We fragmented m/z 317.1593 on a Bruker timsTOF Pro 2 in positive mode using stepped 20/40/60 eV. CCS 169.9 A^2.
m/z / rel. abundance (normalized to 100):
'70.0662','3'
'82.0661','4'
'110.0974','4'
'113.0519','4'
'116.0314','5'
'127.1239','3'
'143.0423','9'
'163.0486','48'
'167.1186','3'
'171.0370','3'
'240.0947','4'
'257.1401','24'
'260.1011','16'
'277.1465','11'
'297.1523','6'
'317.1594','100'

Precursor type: [M+H]+
Q: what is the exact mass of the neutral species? 316.1511
Formula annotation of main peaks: 297.1523 C14H19F2N4O+, 277.1465 C14H18FN4O+, 260.1011 C11H13F3N3O+, 257.1401 C14H17N4O+, 240.0947 C11H12F2N3O+, 163.0486 C6H6F3N2+, 110.0974 C7H12N+, 82.0661 C5H8N+
Note: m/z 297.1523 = C14H19F2N4O+
Neutral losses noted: FH (hydrogen fluoride) to 297.1523
What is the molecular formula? C14H19F3N4O
Sum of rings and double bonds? 6
Identify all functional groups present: amide, secondary amine, pyrrolidine, pyrazole, trifluoromethyl
Common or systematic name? N-cyclopropyl-2-[4-methyl-3-(trifluoromethyl)-1H-pyrazol-1-yl]-N-(pyrrolidin-3-yl)acetamide
Structure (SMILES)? Cc1cn(CC(=O)N(C2CC2)C2CCNC2)nc1C(F)(F)F
